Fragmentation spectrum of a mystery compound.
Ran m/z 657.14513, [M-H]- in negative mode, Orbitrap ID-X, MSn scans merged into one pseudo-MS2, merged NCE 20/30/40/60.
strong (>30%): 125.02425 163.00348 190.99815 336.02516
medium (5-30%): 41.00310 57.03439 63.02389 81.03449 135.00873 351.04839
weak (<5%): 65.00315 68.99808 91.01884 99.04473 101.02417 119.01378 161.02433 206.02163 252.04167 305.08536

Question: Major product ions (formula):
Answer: 125.02425 C6H5O3-; 81.03449 C5H5O-; 41.00310 C2HO-
Question: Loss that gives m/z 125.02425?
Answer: C25H24O13
Question: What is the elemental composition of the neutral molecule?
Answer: C31H30O16
Question: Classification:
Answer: Coumarin glycosides
Question: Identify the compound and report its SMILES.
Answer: COc1cc2cc(Oc3ccc4ccc(=O)oc4c3)c(=O)oc2cc1OC1OC(COC(=O)CC(C)(O)CC(=O)O)C(O)C(O)C1O
Question: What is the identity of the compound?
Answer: HY-N8128
Question: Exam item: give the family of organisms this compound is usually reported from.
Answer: Thymelaeaceae
